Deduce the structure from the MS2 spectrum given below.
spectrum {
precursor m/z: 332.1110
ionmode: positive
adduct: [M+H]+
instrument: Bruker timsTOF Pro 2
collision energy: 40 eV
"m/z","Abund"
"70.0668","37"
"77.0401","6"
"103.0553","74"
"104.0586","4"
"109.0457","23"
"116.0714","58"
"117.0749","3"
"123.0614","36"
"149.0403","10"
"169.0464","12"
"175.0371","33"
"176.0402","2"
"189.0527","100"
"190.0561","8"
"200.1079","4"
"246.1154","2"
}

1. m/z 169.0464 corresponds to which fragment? C9H7F2O+
2. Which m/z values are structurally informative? 70.0668 = pyrrolinium (proline/pyrrolidine immonium)
3. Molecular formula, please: C15H16F3NO4
4. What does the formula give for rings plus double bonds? 7
5. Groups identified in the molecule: carboxylic acid; amide; benzene ring; pyrrolidine; trifluoromethyl
6. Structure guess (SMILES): O=C(O)C1CCCN1C(=O)CCc1ccccc1OC(F)(F)F
7. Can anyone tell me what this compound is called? (2R)-1-{3-[2-(trifluoromethoxy)phenyl]propanoyl}pyrrolidine-2-carboxylic acid
